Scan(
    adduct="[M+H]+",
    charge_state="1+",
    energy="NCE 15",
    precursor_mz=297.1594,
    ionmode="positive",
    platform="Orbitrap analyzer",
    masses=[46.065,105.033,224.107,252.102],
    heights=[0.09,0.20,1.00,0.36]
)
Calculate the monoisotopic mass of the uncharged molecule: 296.1525
What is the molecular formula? C18H20N2O2
Identify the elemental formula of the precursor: C18H21N2O2+
Q: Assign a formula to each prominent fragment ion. 252.102 C16H14NO2+, 224.107 C15H14NO+, 105.033 C7H5O+, 46.065 C2H8N+
Suggested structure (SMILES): CCNC(=O)C(Cc1ccccc1)NC(=O)c1ccccc1
